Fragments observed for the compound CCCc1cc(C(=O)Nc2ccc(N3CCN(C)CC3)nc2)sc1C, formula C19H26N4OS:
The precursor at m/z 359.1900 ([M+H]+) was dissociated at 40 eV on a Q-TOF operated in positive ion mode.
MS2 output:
135.079:3 137.072:5 162.067:59[C8H8N3O+] 167.053:12[C9H11OS+] 188.083:5[C10H10N3O+] 273.094:7[C14H15N3OS+] 302.133:100[C16H20N3OS+] 328.149:7[C18H22N3OS+]
CCS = 201.0
